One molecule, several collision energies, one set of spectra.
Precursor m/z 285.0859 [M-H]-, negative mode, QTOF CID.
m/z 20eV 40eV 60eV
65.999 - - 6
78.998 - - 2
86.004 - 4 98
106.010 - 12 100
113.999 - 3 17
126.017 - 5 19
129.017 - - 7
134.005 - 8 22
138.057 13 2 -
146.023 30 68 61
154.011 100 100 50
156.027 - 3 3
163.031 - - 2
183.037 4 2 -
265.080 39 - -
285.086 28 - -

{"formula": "C13H13F3N2O2", "smiles": "CC1CC1C(=O)NCC(=O)Nc1ccc(F)c(F)c1F", "name": "2-[(2-methylcyclopropyl)formamido]-N-(2,3,4-trifluorophenyl)acetamide"}
